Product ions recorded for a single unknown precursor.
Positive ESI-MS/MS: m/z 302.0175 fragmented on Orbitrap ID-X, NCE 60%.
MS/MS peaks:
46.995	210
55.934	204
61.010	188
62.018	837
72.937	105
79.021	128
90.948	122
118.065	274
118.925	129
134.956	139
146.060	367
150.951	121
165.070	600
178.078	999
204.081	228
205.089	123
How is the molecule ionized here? [M+H]+. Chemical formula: C15H12BrNO. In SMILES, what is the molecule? O=C1Cc2ccccc2C(c2ccc(Br)cc2)N1.
